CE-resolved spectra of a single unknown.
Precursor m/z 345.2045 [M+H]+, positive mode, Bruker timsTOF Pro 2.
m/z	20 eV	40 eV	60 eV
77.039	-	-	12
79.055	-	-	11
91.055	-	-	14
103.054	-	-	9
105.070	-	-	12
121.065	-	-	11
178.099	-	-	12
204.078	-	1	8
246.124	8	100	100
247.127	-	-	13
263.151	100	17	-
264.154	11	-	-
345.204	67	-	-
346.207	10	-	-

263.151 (C13H19N4O2+) rules the low-energy spectrum, and 246.124 (C13H16N3O2+) rules the high-energy one.
{"fragments": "263.151 C13H19N4O2+, 246.124 C13H16N3O2+, 178.099 C9H12N3O+, 121.065 C8H9O+", "formula": "C17H24N6O2", "smiles": "Cc1nccn1CCCC(=O)N1CCCC(c2cc(C(N)=O)[nH]n2)C1"}
